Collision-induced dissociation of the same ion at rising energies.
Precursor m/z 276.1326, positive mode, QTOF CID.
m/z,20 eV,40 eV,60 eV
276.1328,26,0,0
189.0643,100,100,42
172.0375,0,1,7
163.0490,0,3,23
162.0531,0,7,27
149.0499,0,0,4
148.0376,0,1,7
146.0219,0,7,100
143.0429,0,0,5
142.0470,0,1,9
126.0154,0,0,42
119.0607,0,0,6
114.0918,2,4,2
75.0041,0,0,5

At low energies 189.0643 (C8H8F3N2+) dominates the spectrum; 146.0219 (C6H3F3N+) does so at high energies.
Adduct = [M+H]+
Fragments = 189.0643 C8H8F3N2+; 163.0490 C6H6F3N2+; 146.0219 C6H3F3N+; 126.0154 C6H2F2N+
Formula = C12H16F3N3O
Smiles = FC(F)(F)c1ccc(NCCN2CCOCC2)nc1
